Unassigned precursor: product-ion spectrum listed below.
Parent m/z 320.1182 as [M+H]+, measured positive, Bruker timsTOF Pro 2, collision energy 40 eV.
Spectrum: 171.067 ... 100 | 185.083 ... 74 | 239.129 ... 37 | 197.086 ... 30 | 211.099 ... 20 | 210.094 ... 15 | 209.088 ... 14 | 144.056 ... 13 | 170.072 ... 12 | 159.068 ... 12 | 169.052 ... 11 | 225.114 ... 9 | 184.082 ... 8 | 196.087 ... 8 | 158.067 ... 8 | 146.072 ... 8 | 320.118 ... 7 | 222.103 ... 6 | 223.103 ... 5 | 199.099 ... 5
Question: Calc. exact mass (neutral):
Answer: 319.1103
Question: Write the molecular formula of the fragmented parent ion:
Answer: C14H18N5O2S+
Question: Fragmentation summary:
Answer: 239.129 C14H15N4+; 211.099 C12H11N4+; 185.083 C10H9N4+; 171.067 C9H7N4+; 170.072 C10H8N3+; 169.052 C9H5N4+; 159.068 C8H7N4+; 144.056 C8H6N3+
Question: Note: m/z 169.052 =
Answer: C9H5N4+
Question: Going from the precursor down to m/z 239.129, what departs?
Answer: H3NO2S
Question: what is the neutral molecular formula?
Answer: C14H17N5O2S
Question: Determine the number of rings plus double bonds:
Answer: 9
Question: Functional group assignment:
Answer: aniline nitrogen, nitrile, sulfonamide, pyridine, piperidine, imidazole
Question: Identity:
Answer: (1-{3-cyanoimidazo[1,2-a]pyridin-2-yl}piperidin-4-yl)methanesulfonamide
Question: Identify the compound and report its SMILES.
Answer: N#Cc1c(N2CCC(CS(N)(=O)=O)CC2)nc2ccccn12
